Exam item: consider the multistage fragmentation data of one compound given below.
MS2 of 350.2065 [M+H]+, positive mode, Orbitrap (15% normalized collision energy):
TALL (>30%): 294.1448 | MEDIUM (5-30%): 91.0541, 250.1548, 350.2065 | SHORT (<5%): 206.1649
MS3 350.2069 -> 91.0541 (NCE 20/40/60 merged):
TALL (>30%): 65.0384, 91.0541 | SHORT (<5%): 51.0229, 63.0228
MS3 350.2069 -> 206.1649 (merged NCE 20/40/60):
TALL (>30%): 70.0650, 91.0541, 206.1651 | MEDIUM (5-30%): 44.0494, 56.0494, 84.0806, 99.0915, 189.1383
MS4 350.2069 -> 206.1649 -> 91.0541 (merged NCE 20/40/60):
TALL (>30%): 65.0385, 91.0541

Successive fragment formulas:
C18H28N3O4+ -(C11H21N3O4)-> C7H7+
C18H28N3O4+ -(C6H8O4)-> C12H20N3+ -(C5H13N3)-> C7H7+
- Determine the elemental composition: C18H27N3O4
- Elucidated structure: CC(C)(C)OC(=O)N1CCC(NC(=O)OCc2ccccc2)C(N)C1
